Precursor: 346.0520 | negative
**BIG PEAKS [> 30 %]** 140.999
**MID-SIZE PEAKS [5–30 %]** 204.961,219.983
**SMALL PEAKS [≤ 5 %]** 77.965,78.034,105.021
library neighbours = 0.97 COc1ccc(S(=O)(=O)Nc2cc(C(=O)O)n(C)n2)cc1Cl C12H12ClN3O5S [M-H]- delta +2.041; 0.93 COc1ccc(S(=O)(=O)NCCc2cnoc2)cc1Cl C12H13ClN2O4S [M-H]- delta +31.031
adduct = [M-H]-
formula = C14H18ClNO5S
precursor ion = C14H17ClNO5S-
fragments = 219.983 C7H7ClNO3S-
smiles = COc1ccc(S(=O)(=O)NCC2(C(=O)O)CCCC2)cc1Cl
instrument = Bruker timsTOF Pro 2
collision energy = 60 eV
ccs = 178.8
